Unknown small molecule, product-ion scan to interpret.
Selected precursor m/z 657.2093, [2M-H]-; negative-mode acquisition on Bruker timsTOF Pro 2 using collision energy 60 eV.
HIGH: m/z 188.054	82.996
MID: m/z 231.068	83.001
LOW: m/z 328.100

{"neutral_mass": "329.1086", "precursor_ion": "C36H37N2O6S2-", "fragments": "188.054 C11H10NS-, 82.996 C4H3S-", "formula": "C18H19NO3S", "rdbe": "10", "groups": "carboxylic acid; amide; benzene ring; thiophene", "smiles": "C(c1ccsc1)N(C(=O)C1CCC(C(=O)O)C1)c1ccccc1"}
